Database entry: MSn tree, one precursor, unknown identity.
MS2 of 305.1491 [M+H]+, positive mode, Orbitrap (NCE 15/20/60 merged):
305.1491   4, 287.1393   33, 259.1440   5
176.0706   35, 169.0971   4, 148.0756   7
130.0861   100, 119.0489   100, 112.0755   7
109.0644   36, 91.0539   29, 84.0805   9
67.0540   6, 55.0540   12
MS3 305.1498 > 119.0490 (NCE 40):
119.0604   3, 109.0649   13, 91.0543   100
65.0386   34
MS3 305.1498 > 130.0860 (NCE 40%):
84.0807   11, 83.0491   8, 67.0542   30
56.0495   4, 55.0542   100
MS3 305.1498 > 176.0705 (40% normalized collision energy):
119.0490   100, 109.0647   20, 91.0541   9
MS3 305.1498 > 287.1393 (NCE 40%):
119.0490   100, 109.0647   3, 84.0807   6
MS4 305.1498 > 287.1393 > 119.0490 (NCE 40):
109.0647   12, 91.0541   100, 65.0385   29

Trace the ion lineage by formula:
C16H21N2O4+ -(C8H14N2O3)-> C8H7O+
C16H21N2O4+ -(C10H9NO2)-> C6H12NO2+
C16H21N2O4+ -(C6H11NO2)-> C10H10NO2+
C16H21N2O4+ -(H2O)-> C16H19N2O3+ -(C8H12N2O2)-> C8H7O+
Which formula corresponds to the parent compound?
C16H20N2O4
Canonical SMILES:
Cc1cccc(C(=O)NCC(=O)NCC2(C(=O)O)CCC2)c1
